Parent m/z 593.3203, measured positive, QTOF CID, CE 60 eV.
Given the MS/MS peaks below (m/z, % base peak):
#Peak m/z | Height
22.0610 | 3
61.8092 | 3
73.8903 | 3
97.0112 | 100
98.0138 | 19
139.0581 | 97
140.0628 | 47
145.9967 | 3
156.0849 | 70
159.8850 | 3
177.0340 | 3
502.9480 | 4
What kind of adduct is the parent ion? [2M+H]+
So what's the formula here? C15H24N2O2S
Assigned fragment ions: 156.0849 C8H14NS+, 139.0581 C8H11S+, 97.0112 C5H5S+
Unsaturation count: 5
Structure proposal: CC(CNC(=O)NC1CCC(O)CC1)Cc1cccs1
